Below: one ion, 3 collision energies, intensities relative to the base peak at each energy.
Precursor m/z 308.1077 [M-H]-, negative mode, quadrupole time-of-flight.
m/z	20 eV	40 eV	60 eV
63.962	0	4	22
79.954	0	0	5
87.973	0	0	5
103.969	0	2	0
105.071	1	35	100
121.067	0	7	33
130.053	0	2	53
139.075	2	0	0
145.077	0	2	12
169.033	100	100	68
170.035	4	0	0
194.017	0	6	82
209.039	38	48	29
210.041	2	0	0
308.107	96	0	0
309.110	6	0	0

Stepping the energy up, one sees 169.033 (C8H9O2S-) lose its lead to 105.071 (C8H9-).
Fragments	169.033 C8H9O2S-, 105.071 C8H9-, 63.962 O2S-
Formula	C14H19N3O3S
Smiles	CCc1ccc(S(=O)(=O)Nc2noc(C(C)(C)C)n2)cc1
